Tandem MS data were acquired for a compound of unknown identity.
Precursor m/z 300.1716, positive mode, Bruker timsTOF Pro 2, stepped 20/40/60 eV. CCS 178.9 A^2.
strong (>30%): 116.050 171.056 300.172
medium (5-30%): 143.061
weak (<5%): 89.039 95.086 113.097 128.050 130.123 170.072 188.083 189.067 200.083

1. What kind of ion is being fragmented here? [M+H]+
2. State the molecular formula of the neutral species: C17H21N3O2
3. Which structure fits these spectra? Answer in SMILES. O=C(NCC1(C)CCOCC1)c1c[nH]c(-c2ccccc2)n1
